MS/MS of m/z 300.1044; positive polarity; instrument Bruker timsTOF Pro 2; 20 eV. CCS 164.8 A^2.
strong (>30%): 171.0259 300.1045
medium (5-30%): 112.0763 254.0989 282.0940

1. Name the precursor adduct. [M+H]+
2. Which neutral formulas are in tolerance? C14H15F2NO4 (+0.7 ppm), C10H20ClFN3O2P (+1.9 ppm), C9H16ClF2N5O2 (+3.6 ppm), C15H16F3NS (+5.2 ppm), C12H15ClFN5O (+7.4 ppm); 39 CHNOPSFCl formulas within 10 ppm
3. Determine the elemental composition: C14H15F2NO4
4. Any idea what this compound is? 1-[3-(difluoromethoxy)benzoyl]piperidine-4-carboxylic acid
5. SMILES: O=C(O)C1CCN(C(=O)c2cccc(OC(F)F)c2)CC1
